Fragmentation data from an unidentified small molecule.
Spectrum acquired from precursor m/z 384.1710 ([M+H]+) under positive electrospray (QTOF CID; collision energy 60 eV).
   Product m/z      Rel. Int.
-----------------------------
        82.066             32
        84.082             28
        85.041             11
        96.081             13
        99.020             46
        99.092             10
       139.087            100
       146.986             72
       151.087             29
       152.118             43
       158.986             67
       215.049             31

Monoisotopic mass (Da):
383.1627
Precursor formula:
C16H26N5O4S+
Peak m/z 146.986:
C3H3N2O3S+
Loss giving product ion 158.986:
C12H23N3O
Proposed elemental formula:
C16H25N5O4S
Assigned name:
1-[1-({6,6-dimethyl-5H,6H,7H-pyrazolo[3,2-b][1,3]oxazin-3-yl}sulfonyl)piperidin-3-yl]imidazolidin-2-one
What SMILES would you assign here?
CC1(C)COc2c(S(=O)(=O)N3CCCC(N4CCNC4=O)C3)cnn2C1
